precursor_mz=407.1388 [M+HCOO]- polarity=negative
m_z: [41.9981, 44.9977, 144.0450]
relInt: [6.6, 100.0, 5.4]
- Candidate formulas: C17H22N4O3S (-1.8 ppm), C18H28Cl2O3 (-2.6 ppm), C10H22N10OS2 (-3.7 ppm), C10H27N4O6PS (+4.7 ppm); 48 CHNOPSFCl formulas within 5 ppm
- Proposed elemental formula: C17H22N4O3S
- Annotated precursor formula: C18H23N4O5S-
- Key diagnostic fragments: 41.9981 = cyanate
- Double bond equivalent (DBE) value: 9
- Structural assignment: CSCc1cccc(CNC(=O)NC2CCOC2c2nc(C)no2)c1
- Instrument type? Orbitrap ID-X
- Collision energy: 60% (normalized)
